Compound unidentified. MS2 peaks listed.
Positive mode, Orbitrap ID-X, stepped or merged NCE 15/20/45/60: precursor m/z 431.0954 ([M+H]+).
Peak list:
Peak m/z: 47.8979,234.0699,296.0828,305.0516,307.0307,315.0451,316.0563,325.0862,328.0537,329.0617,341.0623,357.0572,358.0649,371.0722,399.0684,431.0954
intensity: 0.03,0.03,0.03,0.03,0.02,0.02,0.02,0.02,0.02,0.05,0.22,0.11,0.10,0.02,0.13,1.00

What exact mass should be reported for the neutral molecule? 430.0866
Proposed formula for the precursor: C20H20ClN4O3S+
Annotate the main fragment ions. 399.0684 C19H16ClN4O2S+; 357.0572 C17H14ClN4OS+; 341.0623 C17H14ClN4S+; 329.0617 C16H14ClN4S+; 234.0699 C11H12N3OS+
Q: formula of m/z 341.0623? C17H14ClN4S+
Neutral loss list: CH4O (methanol) to 399.0684; C3H6O2 (C3H6O2 (methyl acetate or propionic acid)) to 357.0572
Formula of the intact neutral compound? C20H19ClN4O3S
Double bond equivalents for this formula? 13
Which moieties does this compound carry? ester; alcohol; methoxy; benzene ring; thiophene; aryl chloride
Report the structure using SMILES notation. COC(=O)CC1N=C(c2ccc(Cl)cc2)c2c(sc(CO)c2C)-n2c(C)nnc21
